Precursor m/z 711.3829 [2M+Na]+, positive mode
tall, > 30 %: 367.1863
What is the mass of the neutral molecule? 344.1961. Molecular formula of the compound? C17H24N6O2. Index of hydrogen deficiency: 9. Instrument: Bruker timsTOF Pro 2. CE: 20 eV. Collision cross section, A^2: 256.2.
